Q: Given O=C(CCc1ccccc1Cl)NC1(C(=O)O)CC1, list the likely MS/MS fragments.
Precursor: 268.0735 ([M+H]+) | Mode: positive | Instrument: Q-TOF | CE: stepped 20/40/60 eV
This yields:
77.039=15.8 "C6H5+", 89.039=3.8 "C7H5+", 102.056=18.2 "C4H8NO2+", 103.055=51.1 "C8H7+", 125.016=29.4 "C7H6Cl+", 139.032=100.0 "C8H8Cl+", 167.026=6.5 "C9H8ClO+", 222.069=20.8 "C12H13ClNO+", 250.064=7.2 "C13H13ClNO2+"
